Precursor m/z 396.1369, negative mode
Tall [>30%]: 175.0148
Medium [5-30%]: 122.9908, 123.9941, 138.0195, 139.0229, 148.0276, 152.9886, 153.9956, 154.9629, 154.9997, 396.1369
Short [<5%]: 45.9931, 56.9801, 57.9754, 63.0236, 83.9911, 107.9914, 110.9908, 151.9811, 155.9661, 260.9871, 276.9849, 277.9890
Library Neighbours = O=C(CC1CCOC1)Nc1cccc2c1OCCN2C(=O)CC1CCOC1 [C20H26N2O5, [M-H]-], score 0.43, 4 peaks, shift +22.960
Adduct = [M-H]-
Neutral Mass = 397.1438
Candidate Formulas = C21H20FN3O4 (+1.0 ppm), C10H23ClF3N7O4 (-2.6 ppm), C11H26F3N5O3S2 (+3.2 ppm); 64 CHNOPSFCl formulas within 5 ppm
Formula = C21H20FN3O4
Rdbe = 13
Class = Benzylpiperidines
Smiles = O=C(Nc1ccc2[nH]c(=O)oc2c1)C(=O)N1CCC(Cc2ccc(F)cc2)CC1
Name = Radiprodil
Instrument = Orbitrap ID-X
Collision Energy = 45% (normalized)
